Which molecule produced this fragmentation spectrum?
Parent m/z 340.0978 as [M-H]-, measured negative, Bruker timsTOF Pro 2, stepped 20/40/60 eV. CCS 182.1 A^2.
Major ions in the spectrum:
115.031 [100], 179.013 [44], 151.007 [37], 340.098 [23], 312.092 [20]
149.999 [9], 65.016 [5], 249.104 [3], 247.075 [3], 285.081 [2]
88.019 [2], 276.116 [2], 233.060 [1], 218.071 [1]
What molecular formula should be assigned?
C17H16ClN5O
What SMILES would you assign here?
CCCc1ccccc1NC(=O)c1ccc(-n2cnnn2)cc1Cl
